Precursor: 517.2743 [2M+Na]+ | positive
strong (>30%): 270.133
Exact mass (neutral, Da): 247.1433
Write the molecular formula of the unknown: C12H17N5O
MS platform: Bruker timsTOF Pro 2
CE: 20/40/60 eV combined
CCS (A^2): 235.7
